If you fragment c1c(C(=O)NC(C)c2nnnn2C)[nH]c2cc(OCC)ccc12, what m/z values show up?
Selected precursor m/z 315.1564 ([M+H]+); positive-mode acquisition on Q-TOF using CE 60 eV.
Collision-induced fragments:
105.034:100 132.045:27[C8H6NO+] 160.037:10[C9H6NO2+]
